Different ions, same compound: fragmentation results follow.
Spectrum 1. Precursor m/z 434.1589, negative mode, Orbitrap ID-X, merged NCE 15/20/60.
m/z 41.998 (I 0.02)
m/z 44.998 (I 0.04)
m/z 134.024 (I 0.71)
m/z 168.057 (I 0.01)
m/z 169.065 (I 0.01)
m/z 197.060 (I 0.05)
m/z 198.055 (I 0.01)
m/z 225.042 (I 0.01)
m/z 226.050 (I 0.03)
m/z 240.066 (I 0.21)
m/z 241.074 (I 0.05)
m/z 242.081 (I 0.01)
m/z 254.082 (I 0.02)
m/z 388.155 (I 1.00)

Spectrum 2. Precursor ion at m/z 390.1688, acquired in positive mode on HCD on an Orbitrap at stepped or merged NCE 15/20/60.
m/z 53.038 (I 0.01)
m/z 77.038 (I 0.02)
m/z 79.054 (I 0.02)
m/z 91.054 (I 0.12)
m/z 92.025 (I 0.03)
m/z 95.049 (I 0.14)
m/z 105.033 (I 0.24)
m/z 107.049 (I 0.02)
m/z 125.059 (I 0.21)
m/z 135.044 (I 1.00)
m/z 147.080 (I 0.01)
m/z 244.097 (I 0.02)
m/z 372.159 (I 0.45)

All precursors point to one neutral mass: 389.1607 from 434.1589 as [M+HCOO]-, 389.1615 from 390.1688 as [M+H]+.
formula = C24H23NO4
fragments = from the [M+HCOO]- precursor, 388.155 C24H22NO4-; 240.066 C14H10NO3-; 197.060 C13H9O2-; 134.024 C7H4NO2-
smiles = CCC(Oc1cccc(NC(=O)c2cccc(OC)c2)c1)C(=O)c1ccccc1
